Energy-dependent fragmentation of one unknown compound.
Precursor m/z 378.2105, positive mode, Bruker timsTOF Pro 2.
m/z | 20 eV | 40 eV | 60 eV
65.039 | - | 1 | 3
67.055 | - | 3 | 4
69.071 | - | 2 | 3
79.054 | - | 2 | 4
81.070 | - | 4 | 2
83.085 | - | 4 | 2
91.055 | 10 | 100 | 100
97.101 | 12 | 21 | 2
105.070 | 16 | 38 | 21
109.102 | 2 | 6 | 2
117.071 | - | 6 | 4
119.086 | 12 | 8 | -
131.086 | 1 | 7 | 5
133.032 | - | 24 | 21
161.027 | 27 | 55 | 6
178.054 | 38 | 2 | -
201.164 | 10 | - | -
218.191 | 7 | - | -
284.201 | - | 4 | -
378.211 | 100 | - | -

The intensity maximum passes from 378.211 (C21H32NO3S+) at low energy to 91.055 (C7H7+) at high energy.
ADDUCT: [M+H]+
FRAGMENTS: 201.164 C15H21+, 178.054 C6H12NO3S+, 161.027 C6H9O3S+, 133.032 C5H9O2S+, 119.086 C9H11+, 105.070 C8H9+, 97.101 C7H13+, 91.055 C7H7+
FORMULA: C21H31NO3S
SMILES: O=C(CC1CCS(=O)(=O)C1)NC(Cc1ccccc1)CC1CCCCC1
NAME: N-(1-cyclohexyl-3-phenylpropan-2-yl)-2-(1,1-dioxo-1lambda6-thiolan-3-yl)acetamide
